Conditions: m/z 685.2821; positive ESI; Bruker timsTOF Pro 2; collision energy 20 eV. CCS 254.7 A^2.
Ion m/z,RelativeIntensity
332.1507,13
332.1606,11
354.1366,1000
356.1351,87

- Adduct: [2M+Na]+
- What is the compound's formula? C16H21N5OS
- Ion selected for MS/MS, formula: C32H42N10NaO2S2+
